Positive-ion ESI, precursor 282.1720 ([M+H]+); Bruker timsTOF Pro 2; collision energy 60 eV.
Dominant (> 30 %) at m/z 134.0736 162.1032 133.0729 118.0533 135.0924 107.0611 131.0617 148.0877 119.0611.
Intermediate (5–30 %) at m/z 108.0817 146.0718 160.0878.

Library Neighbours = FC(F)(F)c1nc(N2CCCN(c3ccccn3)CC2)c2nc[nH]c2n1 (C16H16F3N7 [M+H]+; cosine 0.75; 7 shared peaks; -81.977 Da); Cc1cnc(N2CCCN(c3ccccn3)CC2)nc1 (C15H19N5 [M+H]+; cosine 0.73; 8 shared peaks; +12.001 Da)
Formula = C16H19N5
Groups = pyrrolidine; pyrimidine
Smiles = c1cnc(C2CCN(c3ncnc4c3CCCC4)C2)cn1
